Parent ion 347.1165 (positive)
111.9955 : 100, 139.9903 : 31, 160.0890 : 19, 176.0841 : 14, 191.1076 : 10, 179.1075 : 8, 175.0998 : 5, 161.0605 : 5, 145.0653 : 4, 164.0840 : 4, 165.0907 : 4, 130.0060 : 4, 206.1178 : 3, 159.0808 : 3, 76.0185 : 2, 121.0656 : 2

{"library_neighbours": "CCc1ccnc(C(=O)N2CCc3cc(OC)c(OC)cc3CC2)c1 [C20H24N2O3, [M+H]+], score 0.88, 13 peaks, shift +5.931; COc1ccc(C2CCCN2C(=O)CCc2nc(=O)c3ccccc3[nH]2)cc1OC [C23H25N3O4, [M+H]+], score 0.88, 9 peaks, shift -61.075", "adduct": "[M+H]+", "candidate_formulas": "C10H19N8O2PS (+0.8 ppm), C18H19ClN2O3 (+2.3 ppm), C10H23ClN4O5S (+4.2 ppm), C13H25ClFO5P (-5.8 ppm), C13H16F6N2O2 (-6.9 ppm); 91 CHNOPSFCl formulas within 10 ppm", "formula": "C18H19ClN2O3", "diagnostic_ions": "121.0656 = methoxybenzyl", "smiles": "COc1cc2c(cc1OC)CCN(C(=O)c1ccc(Cl)cn1)CC2", "instrument": "Bruker timsTOF Pro 2", "collision_energy": "40 eV", "ccs": "173.8"}
